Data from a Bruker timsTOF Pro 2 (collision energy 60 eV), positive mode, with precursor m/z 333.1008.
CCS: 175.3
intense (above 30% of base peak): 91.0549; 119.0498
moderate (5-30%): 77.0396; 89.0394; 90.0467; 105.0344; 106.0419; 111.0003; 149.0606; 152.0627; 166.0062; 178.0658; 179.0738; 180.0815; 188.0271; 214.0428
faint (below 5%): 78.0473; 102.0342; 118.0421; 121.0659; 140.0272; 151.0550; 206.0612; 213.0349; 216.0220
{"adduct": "[M+H]+", "formula": "C17H17ClN2O3", "smiles": "CNC(=O)c1cc(Cl)ccc1NCc1cccc(C(=O)OC)c1", "name": "methyl 3-({[4-chloro-2-(methylcarbamoyl)phenyl]amino}methyl)benzoate"}
